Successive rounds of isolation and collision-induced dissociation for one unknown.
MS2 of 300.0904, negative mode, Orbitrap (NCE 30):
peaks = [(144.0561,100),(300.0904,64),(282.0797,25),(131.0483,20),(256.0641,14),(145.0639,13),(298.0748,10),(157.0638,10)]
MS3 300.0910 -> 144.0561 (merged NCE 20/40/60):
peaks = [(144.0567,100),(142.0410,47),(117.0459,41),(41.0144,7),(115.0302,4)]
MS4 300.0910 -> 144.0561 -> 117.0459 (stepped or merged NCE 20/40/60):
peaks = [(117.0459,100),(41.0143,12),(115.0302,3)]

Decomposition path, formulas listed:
C16H15ClN3O- -(C8H9ClO)-> C8H6N3- -(CHN)-> C7H5N2-
Adduct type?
[M-H]-
Chemical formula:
C16H16ClN3O
In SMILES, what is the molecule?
OCCNc1nc2ccccc2n1Cc1cccc(Cl)c1
